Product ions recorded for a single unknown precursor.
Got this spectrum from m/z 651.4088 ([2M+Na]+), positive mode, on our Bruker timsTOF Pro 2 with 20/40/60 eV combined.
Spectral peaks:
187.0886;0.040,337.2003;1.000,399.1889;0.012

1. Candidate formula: C18H26N4O
2. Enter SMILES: Cc1cccc2[nH]c(CCC(=O)N3CCCC(C(C)N)C3)nc12
3. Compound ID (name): 1-[3-(1-aminoethyl)piperidin-1-yl]-3-(4-methyl-1H-1,3-benzodiazol-2-yl)propan-1-one
